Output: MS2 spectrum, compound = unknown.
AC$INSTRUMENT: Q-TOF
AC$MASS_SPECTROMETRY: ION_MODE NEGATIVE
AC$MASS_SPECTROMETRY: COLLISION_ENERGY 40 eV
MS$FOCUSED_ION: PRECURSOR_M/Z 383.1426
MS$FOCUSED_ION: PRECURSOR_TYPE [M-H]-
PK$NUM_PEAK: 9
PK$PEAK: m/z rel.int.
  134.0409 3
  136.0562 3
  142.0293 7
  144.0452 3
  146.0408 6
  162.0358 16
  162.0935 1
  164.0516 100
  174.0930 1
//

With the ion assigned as [M-H]-, the free molecule has mass 383.1426 + 1.0073 = 384.1499.
Formula: C21H21FN2O4, +3.5 ppm, RDBE 12 (one of 116 candidates at 10 ppm).
Subformula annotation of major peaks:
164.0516 C9H7FNO-, loss of C12H13NO3
162.0358 C9H5FNO-, loss of C12H15NO3
146.0408 C9H5FN-, loss of C12H15NO4
144.0452 C9H6NO-, loss of C12H14FNO3
142.0293 C9H4NO-, loss of C12H16FNO3
136.0562 C8H7FN-, loss of C13H13NO4
Identity: 4-{[3-(6-fluoro-2-oxo-1,2,3,4-tetrahydroquinolin-1-yl)-N-methylpropanamido]methyl}benzoic acid, C21H21FN2O4, structure CN(Cc1ccc(C(=O)O)cc1)C(=O)CCN1C(=O)CCc2cc(F)ccc21.
